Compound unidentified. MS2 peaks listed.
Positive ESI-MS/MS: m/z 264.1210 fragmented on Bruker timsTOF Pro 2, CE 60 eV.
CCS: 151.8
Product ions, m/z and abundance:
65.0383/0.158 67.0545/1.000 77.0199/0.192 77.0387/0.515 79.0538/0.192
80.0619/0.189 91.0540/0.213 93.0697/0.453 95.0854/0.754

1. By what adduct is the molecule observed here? [M+H-CH3OH]+
2. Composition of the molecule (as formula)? C13H20F3NO3
3. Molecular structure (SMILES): COC(=O)C1CCCCCC1NC(=O)CCC(F)(F)F
4. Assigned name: methyl 2-(4,4,4-trifluorobutanamido)cycloheptane-1-carboxylate
